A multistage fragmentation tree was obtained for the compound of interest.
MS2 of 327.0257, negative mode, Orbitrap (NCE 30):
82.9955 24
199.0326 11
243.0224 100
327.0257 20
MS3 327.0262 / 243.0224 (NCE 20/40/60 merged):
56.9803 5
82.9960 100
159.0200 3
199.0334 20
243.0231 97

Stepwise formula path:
C16H11N2O2S2-, minus C4H4S gives C12H7N2O2S-
1. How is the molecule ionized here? [M-H]-
2. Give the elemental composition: C16H12N2O2S2
3. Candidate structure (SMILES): O=C(Nc1ccccc1NC(=O)c1cccs1)c1cccs1
4. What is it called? N-{2-[(2-thienylcarbonyl)amino]phenyl}-2-thiophenecarboxamide
